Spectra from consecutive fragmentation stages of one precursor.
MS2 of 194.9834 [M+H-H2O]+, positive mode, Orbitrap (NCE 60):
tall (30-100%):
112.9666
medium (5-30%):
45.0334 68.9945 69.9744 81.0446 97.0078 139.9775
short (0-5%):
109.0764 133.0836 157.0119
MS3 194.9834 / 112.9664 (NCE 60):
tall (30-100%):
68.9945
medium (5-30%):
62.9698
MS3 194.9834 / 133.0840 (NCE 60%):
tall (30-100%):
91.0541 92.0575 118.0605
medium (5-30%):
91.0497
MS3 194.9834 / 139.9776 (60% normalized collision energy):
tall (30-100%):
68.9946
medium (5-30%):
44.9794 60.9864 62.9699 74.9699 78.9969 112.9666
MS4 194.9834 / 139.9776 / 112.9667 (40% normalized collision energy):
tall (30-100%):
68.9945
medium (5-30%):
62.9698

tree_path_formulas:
C5H2F3N2OS+, minus C2HNO gives C3HF3NS+, minus CHN gives C2F3S+
Formula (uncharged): C5H3F3N2O2S. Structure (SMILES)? Nc1nc(C(=O)O)c(C(F)(F)F)s1.
